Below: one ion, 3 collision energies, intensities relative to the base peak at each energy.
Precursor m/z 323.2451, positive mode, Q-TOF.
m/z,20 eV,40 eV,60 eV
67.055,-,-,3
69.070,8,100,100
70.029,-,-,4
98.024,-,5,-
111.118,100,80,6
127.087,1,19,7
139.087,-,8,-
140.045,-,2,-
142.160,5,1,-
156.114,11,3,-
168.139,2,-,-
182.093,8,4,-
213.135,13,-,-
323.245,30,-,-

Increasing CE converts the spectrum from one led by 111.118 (C8H15+) to one led by 69.070 (C5H9+).
Adduct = [M+H]+
Fragments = 213.135 C9H17N4O2+, 156.114 C7H14N3O+, 127.087 C6H11N2O+, 111.118 C8H15+, 69.070 C5H9+
Formula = C17H30N4O2
Smiles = CC(C)c1noc(CCNC(=O)N(C)C(C)C2CCCCC2)n1
